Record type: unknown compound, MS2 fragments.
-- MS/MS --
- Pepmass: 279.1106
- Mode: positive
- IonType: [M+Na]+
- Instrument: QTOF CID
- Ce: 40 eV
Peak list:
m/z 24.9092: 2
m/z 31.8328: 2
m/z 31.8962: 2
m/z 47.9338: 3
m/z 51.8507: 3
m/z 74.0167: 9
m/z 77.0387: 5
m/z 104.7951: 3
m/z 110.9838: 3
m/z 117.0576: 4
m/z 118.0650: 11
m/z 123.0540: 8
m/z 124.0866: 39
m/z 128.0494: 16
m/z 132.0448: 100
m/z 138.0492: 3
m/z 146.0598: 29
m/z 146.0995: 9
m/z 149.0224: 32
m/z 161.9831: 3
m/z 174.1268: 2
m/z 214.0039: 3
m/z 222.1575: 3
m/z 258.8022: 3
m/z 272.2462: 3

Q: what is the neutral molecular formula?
C15H16N2O2
Compound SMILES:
Cc1cc(C(=O)N2c3ccccc3CCC2C)no1
Which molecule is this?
2-methyl-1-(5-methyl-1,2-oxazole-3-carbonyl)-1,2,3,4-tetrahydroquinoline
